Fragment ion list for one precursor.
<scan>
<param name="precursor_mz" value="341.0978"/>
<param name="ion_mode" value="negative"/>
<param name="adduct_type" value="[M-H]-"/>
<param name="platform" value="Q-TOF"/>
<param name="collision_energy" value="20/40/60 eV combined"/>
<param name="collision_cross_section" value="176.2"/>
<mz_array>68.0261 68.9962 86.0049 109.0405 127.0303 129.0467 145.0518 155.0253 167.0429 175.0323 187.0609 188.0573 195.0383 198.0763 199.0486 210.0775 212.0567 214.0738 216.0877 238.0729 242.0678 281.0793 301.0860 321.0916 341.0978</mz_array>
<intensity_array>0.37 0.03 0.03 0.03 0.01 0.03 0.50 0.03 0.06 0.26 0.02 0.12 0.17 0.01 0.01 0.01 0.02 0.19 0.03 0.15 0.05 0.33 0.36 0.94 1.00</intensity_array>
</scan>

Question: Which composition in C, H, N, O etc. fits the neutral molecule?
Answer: C13H13F3N6O2
Question: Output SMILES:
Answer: CC(NC(=O)c1ccnc(-n2cncn2)c1)C(=O)NCC(F)(F)F
